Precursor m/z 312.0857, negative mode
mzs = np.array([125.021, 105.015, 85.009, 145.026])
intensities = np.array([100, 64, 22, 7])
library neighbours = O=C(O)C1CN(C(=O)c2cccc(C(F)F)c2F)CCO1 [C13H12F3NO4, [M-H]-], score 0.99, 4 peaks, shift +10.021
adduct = [M-H]-
candidate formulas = C15H14F3NO3 (+1.3 ppm), C13H19N3O2S2 (+3.5 ppm), C11H21FNO4PS (+5.4 ppm); 52 CHNOPSFCl formulas within 10 ppm
formula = C15H14F3NO3
smiles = O=C(O)C1CC2CCC1N2C(=O)c1ccc(C(F)F)cc1F
instrument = Bruker timsTOF Pro 2
collision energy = 60 eV
ccs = 169.1
